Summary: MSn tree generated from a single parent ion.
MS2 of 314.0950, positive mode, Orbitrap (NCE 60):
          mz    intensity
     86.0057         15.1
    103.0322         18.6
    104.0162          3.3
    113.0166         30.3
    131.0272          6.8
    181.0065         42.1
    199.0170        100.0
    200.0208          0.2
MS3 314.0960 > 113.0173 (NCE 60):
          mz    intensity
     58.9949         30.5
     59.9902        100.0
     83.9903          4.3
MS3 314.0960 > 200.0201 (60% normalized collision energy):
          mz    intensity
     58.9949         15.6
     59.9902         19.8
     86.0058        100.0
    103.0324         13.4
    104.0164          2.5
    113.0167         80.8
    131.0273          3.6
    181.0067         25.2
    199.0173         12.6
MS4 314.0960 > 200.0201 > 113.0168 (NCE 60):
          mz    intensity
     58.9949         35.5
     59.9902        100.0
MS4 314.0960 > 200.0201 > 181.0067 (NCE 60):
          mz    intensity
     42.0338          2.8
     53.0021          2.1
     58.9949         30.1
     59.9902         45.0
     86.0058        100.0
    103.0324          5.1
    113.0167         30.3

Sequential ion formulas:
C16H16N3O2S+ -(C12H11NO2)-> C4H5N2S+
Which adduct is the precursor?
[M+H]+
Formula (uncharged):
C16H15N3O2S
Any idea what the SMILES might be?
c1ccc2c(c1)CC(C)N2C(=O)c1cnc2n(c1=O)CCS2
